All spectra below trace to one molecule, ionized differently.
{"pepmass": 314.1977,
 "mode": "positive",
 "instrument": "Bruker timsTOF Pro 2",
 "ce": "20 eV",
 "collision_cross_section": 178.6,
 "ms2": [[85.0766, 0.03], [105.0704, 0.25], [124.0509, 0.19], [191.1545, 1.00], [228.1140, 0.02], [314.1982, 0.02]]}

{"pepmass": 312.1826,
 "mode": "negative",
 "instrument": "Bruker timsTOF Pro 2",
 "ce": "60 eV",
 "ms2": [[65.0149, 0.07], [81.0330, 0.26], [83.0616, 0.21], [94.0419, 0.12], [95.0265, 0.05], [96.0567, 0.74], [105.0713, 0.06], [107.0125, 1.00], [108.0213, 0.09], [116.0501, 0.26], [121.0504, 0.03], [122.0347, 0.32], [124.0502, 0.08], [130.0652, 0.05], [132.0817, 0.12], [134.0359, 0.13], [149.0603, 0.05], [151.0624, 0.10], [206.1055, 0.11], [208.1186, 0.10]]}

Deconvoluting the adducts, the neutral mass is 313.1904 from 314.1977 as [M+H]+; 313.1899 from 312.1826 as [M-H]-.
From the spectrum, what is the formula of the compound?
C17H23N5O
Formula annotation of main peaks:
from the [M+H]+ precursor, 191.1545 C12H19N2+, 124.0509 C5H6N3O+, 105.0704 C8H9+
Inferred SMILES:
Cc1ccccc1CN1CCN(C(=O)Nc2ccnn2C)CC1
Compound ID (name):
N-(1-methyl-1H-pyrazol-5-yl)-4-[(2-methylphenyl)methyl]piperazine-1-carboxamide
